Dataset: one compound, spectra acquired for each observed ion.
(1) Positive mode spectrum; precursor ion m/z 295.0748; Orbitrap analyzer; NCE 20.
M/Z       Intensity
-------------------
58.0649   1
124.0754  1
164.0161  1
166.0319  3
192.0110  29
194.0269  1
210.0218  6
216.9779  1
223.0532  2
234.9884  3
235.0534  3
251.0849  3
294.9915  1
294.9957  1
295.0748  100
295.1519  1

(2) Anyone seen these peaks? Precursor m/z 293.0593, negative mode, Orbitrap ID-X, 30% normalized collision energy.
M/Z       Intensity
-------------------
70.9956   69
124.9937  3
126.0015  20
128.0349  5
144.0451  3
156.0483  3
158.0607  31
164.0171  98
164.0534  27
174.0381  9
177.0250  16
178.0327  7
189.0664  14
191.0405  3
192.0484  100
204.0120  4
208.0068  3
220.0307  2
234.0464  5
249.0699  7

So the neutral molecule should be 294.0675 from 295.0748 as [M+H]+; 294.0666 from 293.0593 as [M-H]-.
Q: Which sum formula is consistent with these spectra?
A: C13H14N2O4S
Q: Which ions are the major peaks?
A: from the [M-H]- precursor, 249.0699 C12H13N2O2S-, 234.0464 C11H10N2O2S-, 164.0171 C8H6NOS-, 128.0349 C5H6NO3-, 126.0015 C5H4NOS-
Q: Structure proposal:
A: Cc1sc(-c2ccco2)nc1C(=O)N(C)C(C)C(=O)O
